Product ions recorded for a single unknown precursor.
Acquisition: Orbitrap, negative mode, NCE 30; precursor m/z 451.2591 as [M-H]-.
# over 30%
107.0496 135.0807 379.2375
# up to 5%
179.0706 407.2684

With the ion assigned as [M-H]-, the free molecule has mass 451.2591 + 1.0073 = 452.2664.
How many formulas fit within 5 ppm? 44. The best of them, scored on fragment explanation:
C21H37N6O3P -0.2 ppm, 98%
C22H37ClN6O2 -0.6 ppm, 100%
C17H34F2N8O4 -1.6 ppm, 100%
C27H36N2O4 -2.5 ppm, 100%
C18H38FN6O4P -2.7 ppm, 100%
Equal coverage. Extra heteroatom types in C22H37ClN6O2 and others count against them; C27H36N2O4 stands (-2.5 ppm, RDBE 11).
Reading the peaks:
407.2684 C26H35N2O2-, loss of carbon dioxide (CO2)
379.2375 C24H31N2O2-, loss of C3H4O2
179.0706 C10H11O3-, loss of C17H24N2O
135.0807 C9H11O-, loss of C18H24N2O3
107.0496 C7H7O-, loss of C20H28N2O3
Proposed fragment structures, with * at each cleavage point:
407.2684 *c1ccc(CC(=O)NC(CC(C)C)c2ccccc2N2CCCCC2)cc1OCC
379.2375 *Oc1cc(CC(=O)NC(CC(C)C)c2ccccc2N2CCCCC2)ccc1*
179.0706 *Cc1ccc(C(=O)O)c(OCC)c1
135.0807 *Cc1ccc(*)c(OCC)c1
How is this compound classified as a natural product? Terpenoids; Diterpenoids; Abietane diterpenoids
Reported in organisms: Salvia regla
This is Repaglinide (C27H36N2O4): CCOc1cc(CC(=O)NC(CC(C)C)c2ccccc2N2CCCCC2)ccc1C(=O)O
